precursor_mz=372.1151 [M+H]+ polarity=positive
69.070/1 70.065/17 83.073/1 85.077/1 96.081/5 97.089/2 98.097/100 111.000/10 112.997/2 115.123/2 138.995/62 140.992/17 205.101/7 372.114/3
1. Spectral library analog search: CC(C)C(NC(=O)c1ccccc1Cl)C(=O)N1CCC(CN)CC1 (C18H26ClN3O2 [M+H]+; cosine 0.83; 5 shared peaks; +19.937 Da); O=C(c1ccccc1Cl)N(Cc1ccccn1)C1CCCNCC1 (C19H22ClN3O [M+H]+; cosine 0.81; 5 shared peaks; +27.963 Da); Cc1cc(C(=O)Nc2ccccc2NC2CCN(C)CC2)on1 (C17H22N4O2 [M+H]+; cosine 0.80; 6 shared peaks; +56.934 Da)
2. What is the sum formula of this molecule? C16H22ClN3O3S
3. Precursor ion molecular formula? C16H23ClN3O3S+
4. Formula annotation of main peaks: 138.995 C7H4ClO+; 98.097 C6H12N+; 70.065 C4H8N+
5. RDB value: 7
6. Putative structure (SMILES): CN1CCC(NS(=O)(=O)C2CN(C(=O)c3cccc(Cl)c3)C2)CC1
7. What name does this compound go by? 1-(3-chlorobenzoyl)-N-(1-methylpiperidin-4-yl)azetidine-3-sulfonamide
8. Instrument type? Bruker timsTOF Pro 2
9. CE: 40 eV
10. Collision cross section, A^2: 180.0
